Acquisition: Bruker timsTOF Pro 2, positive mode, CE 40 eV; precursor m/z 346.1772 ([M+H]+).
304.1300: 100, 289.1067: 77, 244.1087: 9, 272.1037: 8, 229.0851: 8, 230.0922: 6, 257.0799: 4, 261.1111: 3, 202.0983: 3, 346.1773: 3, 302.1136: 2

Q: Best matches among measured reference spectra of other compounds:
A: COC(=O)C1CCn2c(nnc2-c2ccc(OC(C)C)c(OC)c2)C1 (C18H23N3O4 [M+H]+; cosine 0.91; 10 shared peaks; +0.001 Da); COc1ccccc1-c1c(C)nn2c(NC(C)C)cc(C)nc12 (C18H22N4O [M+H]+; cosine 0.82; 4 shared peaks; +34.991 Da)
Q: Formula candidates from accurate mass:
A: C18H23N3O4 (+3.1 ppm), C10H28ClN7O2S (-4.2 ppm), C18H26ClF2NO (+8.2 ppm), C9H22F3N9S (+8.2 ppm), C12H28FN3O5S (-10.0 ppm); 48 CHNOPSFCl formulas within 10 ppm
Q: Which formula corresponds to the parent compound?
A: C18H23N3O4
Q: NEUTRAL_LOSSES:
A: C3H6 (propene) to 304.1300
Q: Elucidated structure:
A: COC(=O)C1CCc2nnc(-c3ccc(OC(C)C)c(OC)c3)n2C1
